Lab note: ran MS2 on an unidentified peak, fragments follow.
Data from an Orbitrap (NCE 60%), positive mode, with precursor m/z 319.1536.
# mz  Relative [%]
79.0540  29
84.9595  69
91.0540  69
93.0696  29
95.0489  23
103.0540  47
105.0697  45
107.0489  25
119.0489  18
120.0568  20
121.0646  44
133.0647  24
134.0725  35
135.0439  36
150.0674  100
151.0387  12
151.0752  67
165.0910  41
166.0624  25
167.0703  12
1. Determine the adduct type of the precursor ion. [M+H]+
2. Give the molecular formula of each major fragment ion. 151.0752 C9H11O2+, 150.0674 C9H10O2+, 105.0697 C8H9+, 103.0540 C8H7+, 91.0540 C7H7+
3. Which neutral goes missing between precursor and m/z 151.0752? C9H12O3
4. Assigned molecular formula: C18H22O5
5. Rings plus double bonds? 8
6. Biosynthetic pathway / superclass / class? Shikimates and Phenylpropanoids; Stilbenoids; Monomeric stilbenes
7. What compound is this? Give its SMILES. COc1ccc(CCc2cc(OC)c(O)c(OC)c2)cc1OC
8. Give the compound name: Chrysotoxine
9. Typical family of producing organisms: Orchidaceae
